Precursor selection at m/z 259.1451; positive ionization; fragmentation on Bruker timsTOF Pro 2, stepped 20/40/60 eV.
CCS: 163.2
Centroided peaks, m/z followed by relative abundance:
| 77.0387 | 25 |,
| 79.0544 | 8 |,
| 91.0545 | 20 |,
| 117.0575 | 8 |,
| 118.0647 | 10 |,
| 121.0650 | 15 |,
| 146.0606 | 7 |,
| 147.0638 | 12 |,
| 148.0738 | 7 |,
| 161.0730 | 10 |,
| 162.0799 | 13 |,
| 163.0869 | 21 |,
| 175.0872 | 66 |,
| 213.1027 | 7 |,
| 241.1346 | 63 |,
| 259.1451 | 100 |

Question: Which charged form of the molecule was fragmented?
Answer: [M+H]+
Question: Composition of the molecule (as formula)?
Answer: C15H18N2O2
Question: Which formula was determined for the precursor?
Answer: C15H19N2O2+
Question: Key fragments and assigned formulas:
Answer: 241.1346 C15H17N2O+; 175.0872 C10H11N2O+; 163.0869 C9H11N2O+; 162.0799 C9H10N2O+; 161.0730 C9H9N2O+; 118.0647 C8H8N+; 79.0544 C6H7+; 77.0387 C6H5+
Question: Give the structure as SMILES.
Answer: Cc1cc(C)c2oc(N3CC(O)C4(CC4)C3)nc2c1
